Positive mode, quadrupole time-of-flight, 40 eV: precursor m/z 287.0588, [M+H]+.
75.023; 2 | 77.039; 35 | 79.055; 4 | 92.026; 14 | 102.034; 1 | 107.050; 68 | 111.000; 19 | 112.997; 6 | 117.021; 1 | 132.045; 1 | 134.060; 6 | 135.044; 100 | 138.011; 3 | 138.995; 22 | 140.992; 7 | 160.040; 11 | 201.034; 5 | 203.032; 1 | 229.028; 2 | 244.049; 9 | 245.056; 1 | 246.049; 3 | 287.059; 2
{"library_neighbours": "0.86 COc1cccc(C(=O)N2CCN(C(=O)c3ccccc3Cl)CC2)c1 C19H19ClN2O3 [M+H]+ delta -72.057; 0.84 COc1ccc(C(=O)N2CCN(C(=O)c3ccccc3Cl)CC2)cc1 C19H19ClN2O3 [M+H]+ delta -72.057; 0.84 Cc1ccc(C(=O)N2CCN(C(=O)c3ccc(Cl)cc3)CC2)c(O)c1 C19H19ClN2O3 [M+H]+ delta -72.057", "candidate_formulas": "C15H11ClN2O2 (+2.2 ppm), C13H7F5N2 (-4.9 ppm), C8H13F2N2O5P (-5.2 ppm), C8H5F3N8O (-8.1 ppm), C10H8F6N2O (-8.9 ppm); 49 CHNOPSFCl formulas within 10 ppm", "formula": "C15H11ClN2O2", "precursor_ion": "C15H12ClN2O2+", "groups": "methoxy; benzene ring; aryl chloride", "smiles": "COc1cccc(-c2nnc(-c3cccc(Cl)c3)o2)c1", "name": "2-(3-chlorophenyl)-5-(3-methoxyphenyl)-1,3,4-oxadiazole"}
